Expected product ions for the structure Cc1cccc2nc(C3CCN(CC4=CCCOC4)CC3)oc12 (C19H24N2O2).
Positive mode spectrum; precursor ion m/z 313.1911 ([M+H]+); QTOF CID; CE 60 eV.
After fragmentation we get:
Peak m/z,Abund,annotation
77.040,25,C6H5+
79.055,16,C6H7+
80.051,18,C5H6N+
82.067,59,C5H8N+
93.058,10,C6H7N+
94.066,79,C6H8N+
95.074,26,C6H9N+
96.082,38,C6H10N+
107.050,25,C7H7O+
108.081,22,C7H10N+
122.061,22,C7H8NO+
134.061,100,C8H8NO+
146.061,12,C9H8NO+
160.076,26,C10H10NO+
171.068,11,C11H9NO+
172.076,10,C11H10NO+
174.092,24,C11H12NO+
184.076,10,C12H10NO+
186.092,31,C12H12NO+
200.107,13,C13H14NO+
